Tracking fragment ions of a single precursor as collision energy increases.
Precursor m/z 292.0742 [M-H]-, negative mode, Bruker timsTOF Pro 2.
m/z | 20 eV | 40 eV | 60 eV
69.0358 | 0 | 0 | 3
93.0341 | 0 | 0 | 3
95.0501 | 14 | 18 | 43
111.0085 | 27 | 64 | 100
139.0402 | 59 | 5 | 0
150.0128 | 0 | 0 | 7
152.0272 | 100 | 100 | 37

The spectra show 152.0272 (C8H7ClN-) as the strongest signal at low energy, with 111.0085 (C5H3O3-) taking its place at high energy.
Molecular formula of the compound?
C15H16ClNO3
Suggested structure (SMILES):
O=C(CC1(C(=O)O)CCC1)N1CCc2ccc(Cl)cc21
